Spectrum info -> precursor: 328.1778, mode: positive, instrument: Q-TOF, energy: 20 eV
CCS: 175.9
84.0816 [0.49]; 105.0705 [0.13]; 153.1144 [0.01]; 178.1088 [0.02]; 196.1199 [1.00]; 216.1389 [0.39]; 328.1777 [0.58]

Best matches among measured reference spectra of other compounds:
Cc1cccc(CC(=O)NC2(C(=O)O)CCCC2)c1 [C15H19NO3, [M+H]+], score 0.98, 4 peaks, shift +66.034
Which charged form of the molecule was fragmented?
[M+H]+
Which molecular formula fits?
C17H21N5O2
Assigned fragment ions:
216.1389 C14H18NO+; 196.1199 C8H14N5O+; 105.0705 C8H9+; 84.0816 C5H10N+
Any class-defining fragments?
84.0816 = tetrahydropyridinium (piperidine type)
Groups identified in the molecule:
amide, benzene ring, piperidine
Canonical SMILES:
Cc1ccccc1CC(=O)N1CCCC(n2cnc(C(N)=O)n2)C1
